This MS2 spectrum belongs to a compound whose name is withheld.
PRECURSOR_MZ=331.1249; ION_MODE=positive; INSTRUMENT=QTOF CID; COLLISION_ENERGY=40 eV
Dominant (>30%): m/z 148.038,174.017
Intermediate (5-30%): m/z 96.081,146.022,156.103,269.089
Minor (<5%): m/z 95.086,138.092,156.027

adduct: [M+H]+
formula: C15H17F3N2O3
smiles: O=C(O)CCC1CCCN(C(=O)c2ccncc2C(F)(F)F)C1
